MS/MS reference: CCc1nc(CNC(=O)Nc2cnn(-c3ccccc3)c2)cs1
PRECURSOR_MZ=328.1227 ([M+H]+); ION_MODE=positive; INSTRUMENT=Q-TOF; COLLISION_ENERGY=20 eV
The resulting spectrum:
LESS ABUNDANT (5-30%)	160.0875 [C9H10N3+] 169.0437 [C7H9N2OS+] 186.0671 [C10H8N3O+] 328.1237 [C16H18N5OS+]
ABUNDANT (above 30% of base peak)	126.0375 [C6H8NS+] 143.0642 [C6H11N2S+]
Ion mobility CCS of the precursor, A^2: 184.8
